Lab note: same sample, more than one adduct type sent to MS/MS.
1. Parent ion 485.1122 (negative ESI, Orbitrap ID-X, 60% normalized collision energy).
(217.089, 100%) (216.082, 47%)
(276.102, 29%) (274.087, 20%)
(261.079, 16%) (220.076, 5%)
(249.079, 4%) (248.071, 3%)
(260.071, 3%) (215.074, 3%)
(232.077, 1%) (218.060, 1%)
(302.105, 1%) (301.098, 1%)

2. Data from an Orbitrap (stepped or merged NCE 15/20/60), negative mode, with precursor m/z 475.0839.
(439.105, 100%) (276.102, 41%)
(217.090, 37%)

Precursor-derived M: 440.1140 from 485.1122 as [M+HCOO]-, 440.1145 from 475.0839 as [M+Cl]-.
Formula: C23H21ClN2O5
Fragments: from the [M+HCOO]- precursor, 276.102 C18H14NO2-; 274.087 C18H12NO2-; 261.079 C14H14ClN2O-; 217.089 C16H11N-; 216.082 C16H10N-
Name: RSL3
Smiles: COC(=O)c1ccc(C2c3[nH]c4ccccc4c3CC(C(=O)OC)N2C(=O)CCl)cc1
